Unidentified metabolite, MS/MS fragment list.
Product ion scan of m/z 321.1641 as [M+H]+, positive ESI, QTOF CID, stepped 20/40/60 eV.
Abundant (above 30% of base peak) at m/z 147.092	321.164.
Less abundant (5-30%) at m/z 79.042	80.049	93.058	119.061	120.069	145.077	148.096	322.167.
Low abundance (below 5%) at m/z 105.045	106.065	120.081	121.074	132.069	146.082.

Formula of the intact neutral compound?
C17H24N2O2S
Compound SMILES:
O=S(=O)(CC12CCC(CC1)C2)N1CCCC1c1ccncc1
